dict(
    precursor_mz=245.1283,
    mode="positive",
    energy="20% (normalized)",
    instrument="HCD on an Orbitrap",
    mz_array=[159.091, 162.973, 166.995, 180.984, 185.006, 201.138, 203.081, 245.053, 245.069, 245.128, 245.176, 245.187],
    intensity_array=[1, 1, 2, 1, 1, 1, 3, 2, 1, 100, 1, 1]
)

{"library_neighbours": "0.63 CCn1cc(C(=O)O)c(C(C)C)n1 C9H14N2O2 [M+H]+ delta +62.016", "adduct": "[M+H]+", "neutral_mass": "244.1212", "formula": "C14H16N2O2", "groups": "carboxylic acid; benzene ring; pyrazole", "smiles": "Cc1ccccc1-n1ncc(C(=O)O)c1C(C)C", "name": "1-(2-methylphenyl)-5-(propan-2-yl)-1H-pyrazole-4-carboxylic acid"}
